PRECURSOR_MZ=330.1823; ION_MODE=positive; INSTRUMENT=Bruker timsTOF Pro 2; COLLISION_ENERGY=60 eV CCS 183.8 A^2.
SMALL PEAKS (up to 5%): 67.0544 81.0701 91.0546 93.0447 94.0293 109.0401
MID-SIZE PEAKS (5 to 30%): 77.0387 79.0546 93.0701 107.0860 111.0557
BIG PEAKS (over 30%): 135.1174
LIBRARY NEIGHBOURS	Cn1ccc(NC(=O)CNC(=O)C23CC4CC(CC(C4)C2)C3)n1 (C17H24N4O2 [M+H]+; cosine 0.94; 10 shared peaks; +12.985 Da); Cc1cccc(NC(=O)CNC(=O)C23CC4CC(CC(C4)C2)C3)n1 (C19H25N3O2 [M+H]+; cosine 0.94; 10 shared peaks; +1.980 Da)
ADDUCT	[M+H]+
NEUTRAL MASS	329.1739
CANDIDATE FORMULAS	C13H26F3N3OS (+0.5 ppm), C18H23N3O3 (+3.3 ppm), C12H28ClN3O5 (+9.9 ppm); 35 CHNOPSFCl formulas within 10 ppm
FORMULA	C18H23N3O3
FRAGMENTS	135.1174 C10H15+, 111.0557 C5H7N2O+, 107.0860 C8H11+, 93.0701 C7H9+, 79.0546 C6H7+
SMILES	O=C(CNC(=O)C12CC3CC(CC(C3)C1)C2)Nc1ncccc1O
